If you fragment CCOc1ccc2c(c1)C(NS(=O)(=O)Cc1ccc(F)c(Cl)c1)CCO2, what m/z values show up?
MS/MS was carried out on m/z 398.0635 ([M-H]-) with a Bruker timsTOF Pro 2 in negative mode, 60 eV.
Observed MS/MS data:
Ion m/z,Abundance,label
63.963,49,O2S-
77.965,46,NO2S-
108.021,47,
133.017,507,
134.024,592,
135.032,999,
143.006,157,C7H5ClF-
162.056,23,C9H8NO2-
191.003,22,
